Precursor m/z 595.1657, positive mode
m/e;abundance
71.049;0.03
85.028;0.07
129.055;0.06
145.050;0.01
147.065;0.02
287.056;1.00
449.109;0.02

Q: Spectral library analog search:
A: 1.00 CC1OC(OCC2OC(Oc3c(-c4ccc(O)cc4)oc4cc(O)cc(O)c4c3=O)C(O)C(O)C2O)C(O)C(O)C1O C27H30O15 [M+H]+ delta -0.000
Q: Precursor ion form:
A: [M+H]+
Q: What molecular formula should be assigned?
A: C27H30O15
Q: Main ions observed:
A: 287.056 C15H11O6+; 129.055 C6H9O3+; 85.028 C4H5O2+
Q: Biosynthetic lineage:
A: Shikimates and Phenylpropanoids > Flavonoids > Flavonols
Q: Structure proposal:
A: CC1OC(OC2C(O)C(CO)OC(Oc3c(-c4ccc(O)cc4)oc4cc(O)cc(O)c4c3=O)C2O)C(O)C(O)C1O
Q: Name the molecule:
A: 3''-O-L-Rhamnopyranosylastragalin
Q: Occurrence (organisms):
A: Peltophorum pterocarpum, Justicia laevilinguis, Justicia comata and 1 more
Q: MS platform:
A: Orbitrap ID-X
Q: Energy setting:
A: 20% (normalized)
